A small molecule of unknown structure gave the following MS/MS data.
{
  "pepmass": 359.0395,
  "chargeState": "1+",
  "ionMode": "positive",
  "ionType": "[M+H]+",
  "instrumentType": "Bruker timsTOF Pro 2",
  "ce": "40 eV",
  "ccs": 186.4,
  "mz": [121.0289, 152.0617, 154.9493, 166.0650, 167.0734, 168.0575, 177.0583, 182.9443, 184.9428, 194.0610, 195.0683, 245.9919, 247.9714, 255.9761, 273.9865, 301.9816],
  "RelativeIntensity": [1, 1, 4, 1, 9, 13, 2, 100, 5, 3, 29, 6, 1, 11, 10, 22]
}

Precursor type [M+H]+; M(neutral) = 359.0395 - 1.0073 = 358.0322 Da.
Allowing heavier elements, C17H15BrN2O2 fits at +1.5 ppm (RDBE 11).
Here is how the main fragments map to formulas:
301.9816 C14H9BrNO2+, loss of C3H7N
273.9865 C13H9BrNO+, loss of C4H7NO
255.9761 C13H7BrN+, loss of C4H9NO2
245.9919 C12H9BrN+, loss of C5H7NO2
195.0683 C13H9NO+, loss of C4H7BrNO
182.9443 C7H4BrO+, loss of C10H12N2O
167.0734 C12H9N+, loss of C5H7BrNO2
154.9493 C6H4Br+, loss of C11H12N2O2
Cleaved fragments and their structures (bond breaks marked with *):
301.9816 *C(=O)c1cccc(NC(=O)c2cccc(Br)c2)c1
273.9865 *c1cccc(NC(=O)c2cccc(Br)c2)c1
195.0683 *c1cccc(NC(=O)c2cccc(*)c2)c1
182.9443 *C(=O)c1cccc(Br)c1
Match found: C17H15BrN2O2 / O=C(Nc1cccc(C(=O)NC2CC2)c1)c1cccc(Br)c1
